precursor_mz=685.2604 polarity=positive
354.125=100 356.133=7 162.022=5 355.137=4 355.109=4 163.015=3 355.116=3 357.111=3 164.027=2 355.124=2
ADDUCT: [2M+Na]+
FORMULA: C17H21N3O2S
GROUPS: amide; benzene ring
SMILES: Cc1ccc(C(C)C)c(OCC(=O)Nc2nnc(C3CC3)s2)c1
NAME: N-(5-cyclopropyl-1,3,4-thiadiazol-2-yl)-2-[5-methyl-2-(propan-2-yl)phenoxy]acetamide
INSTRUMENT: Bruker timsTOF Pro 2
COLLISION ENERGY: 60 eV
CCS: 285.2
